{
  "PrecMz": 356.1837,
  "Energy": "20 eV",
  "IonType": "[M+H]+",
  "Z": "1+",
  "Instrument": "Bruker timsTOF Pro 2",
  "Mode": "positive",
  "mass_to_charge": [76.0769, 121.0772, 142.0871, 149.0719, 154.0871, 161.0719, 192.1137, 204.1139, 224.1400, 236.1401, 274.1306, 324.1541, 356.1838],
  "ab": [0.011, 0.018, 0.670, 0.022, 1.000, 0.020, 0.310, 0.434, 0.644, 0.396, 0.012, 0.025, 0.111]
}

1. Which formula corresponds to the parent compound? C17H21N7O2
2. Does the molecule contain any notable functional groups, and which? lactam, methoxy, aniline nitrogen, nitrile, pyrazole
3. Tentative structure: COCCN1C(=O)CC(CNc2nccnc2C#N)C1c1cnn(C)c1
